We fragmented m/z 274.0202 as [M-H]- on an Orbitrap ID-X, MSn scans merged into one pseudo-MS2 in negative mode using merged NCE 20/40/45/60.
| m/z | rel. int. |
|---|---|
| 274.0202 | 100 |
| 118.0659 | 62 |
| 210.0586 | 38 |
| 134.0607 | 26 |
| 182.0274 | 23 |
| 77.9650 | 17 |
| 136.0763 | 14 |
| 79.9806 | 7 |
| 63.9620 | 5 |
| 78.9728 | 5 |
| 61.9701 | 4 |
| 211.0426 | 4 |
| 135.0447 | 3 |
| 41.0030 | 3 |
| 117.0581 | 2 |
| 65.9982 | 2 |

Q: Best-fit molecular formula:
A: C10H13NO4S2
Q: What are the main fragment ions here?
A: 210.0586 C10H12NO2S-; 182.0274 C8H8NO2S-; 79.9806 H2NO2S-; 77.9650 NO2S-; 63.9620 O2S-
Q: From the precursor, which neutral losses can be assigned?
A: O2S (sulfur dioxide) to 210.0586
Q: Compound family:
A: Organoheterocyclic compounds / Thiochromanes
Q: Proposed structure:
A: c1(C)cc2c(cc1S(N)(=O)=O)S(=O)(=O)CCC2
Q: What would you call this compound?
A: meticrane
